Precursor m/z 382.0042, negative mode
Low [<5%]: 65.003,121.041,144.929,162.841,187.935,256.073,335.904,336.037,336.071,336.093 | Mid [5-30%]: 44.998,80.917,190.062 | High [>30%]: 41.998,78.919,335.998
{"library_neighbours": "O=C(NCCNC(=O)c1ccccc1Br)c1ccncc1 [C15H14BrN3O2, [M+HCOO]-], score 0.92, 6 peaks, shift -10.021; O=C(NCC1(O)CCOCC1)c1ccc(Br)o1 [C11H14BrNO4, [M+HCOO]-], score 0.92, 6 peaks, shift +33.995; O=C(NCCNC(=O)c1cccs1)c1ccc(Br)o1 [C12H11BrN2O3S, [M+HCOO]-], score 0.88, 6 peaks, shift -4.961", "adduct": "[M+HCOO]-", "formula": "C13H12BrN3O3", "fragments": "335.998 C13H11BrN3O3-, 78.919 Br-, 41.998 CNO-", "rdbe": "9", "smiles": "O=C(NCCNC(=O)c1cccnc1)c1ccc(Br)o1", "instrument": "Orbitrap ID-X, MSn scans merged into one pseudo-MS2", "collision_energy": "merged NCE 15/20/40/60"}
